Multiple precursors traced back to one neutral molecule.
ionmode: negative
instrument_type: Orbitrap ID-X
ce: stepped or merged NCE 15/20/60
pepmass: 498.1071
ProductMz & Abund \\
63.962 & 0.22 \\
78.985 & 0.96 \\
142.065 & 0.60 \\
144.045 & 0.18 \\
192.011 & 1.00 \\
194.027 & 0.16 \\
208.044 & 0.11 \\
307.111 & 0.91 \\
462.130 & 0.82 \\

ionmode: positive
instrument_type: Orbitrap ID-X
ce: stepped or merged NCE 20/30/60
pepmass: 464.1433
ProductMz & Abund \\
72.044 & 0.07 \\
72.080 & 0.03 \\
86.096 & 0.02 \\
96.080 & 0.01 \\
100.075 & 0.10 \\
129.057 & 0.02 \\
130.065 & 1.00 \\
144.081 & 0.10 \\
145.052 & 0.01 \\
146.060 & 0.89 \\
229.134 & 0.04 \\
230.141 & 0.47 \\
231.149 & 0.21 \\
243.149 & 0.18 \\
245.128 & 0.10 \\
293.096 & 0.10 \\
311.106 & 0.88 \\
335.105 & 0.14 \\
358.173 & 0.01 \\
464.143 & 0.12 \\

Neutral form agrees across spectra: 463.1377 from 498.1071 as [M+Cl]-; 463.1360 from 464.1433 as [M+H]+.
Q: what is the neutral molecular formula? C22H23F2N3O4S
Label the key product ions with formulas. from the [M+H]+ precursor, 335.105 C16H19N2O4S+, 231.149 C14H19N2O+, 230.141 C14H18N2O+, 130.065 C9H8N+, 100.075 C5H10NO+
Output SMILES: CCN(CC)C(=O)Cn1cc(S(=O)(=O)CC(=O)Nc2ccc(F)cc2F)c2ccccc21
